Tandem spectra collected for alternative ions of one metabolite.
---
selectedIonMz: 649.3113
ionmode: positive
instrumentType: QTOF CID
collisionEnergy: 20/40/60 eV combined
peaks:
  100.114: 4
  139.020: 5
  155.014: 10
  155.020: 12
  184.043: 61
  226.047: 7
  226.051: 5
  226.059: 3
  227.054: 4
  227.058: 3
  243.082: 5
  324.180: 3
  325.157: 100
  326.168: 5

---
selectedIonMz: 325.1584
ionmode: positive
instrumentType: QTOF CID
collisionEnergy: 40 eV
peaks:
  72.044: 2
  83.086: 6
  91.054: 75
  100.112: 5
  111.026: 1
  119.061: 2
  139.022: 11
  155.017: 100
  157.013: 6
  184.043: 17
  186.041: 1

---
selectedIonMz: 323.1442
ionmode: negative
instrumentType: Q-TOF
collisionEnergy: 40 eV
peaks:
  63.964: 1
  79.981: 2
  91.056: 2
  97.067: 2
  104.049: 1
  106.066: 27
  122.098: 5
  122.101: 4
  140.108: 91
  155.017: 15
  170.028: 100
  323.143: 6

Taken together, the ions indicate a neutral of 324.1520 from 649.3113 as [2M+H]+; 324.1511 from 325.1584 as [M+H]+; 324.1515 from 323.1442 as [M-H]-.
{"formula": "C16H24N2O3S", "fragments": "from the [M+H]+ precursor, 184.043 C8H10NO2S+, 155.017 C7H7O2S+, 139.022 C7H7OS+, 91.054 C7H7+, 83.086 C6H11+", "smiles": "Cc1ccc(S(=O)(=O)NCCC(=O)NC2CCCCC2)cc1"}
